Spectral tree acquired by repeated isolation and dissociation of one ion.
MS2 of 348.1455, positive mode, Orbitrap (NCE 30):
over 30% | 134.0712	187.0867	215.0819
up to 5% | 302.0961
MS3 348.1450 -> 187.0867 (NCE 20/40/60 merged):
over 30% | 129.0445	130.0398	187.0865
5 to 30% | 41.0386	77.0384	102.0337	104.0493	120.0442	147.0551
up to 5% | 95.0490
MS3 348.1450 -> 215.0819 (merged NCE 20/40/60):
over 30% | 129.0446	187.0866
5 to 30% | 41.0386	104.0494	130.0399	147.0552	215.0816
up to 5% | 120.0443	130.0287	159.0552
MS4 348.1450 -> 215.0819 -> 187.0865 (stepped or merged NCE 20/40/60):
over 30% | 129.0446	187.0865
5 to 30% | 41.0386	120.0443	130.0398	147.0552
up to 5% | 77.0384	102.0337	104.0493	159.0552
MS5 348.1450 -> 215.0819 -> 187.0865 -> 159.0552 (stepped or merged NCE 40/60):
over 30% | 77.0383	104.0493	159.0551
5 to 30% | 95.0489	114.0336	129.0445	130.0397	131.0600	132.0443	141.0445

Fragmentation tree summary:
C19H18N5O2+ -(C8H7N3O)-> C11H11N2O+
C19H18N5O2+ -(C7H7N3)-> C12H11N2O2+ -(CO)-> C11H11N2O+ -(C2H4)-> C9H7N2O+
Question: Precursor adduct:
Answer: [M+H]+
Question: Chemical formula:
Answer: C19H17N5O2
Question: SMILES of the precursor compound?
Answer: CCC(C(=O)Nc1nc2ccccc2[nH]1)n1cnc2ccccc2c1=O
